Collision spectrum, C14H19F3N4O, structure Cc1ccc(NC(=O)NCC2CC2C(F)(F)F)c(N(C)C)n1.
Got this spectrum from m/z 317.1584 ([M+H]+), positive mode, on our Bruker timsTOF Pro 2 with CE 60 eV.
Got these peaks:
- MAJOR: 163.0744 137.0949 136.0874 135.0557 134.0715 134.0478 109.0763 108.0686
- MODERATE: 178.0978 162.0668 152.1192 148.0872 135.0793 107.0609 106.0524 105.0453 95.0605 93.0577 81.0575 80.0500
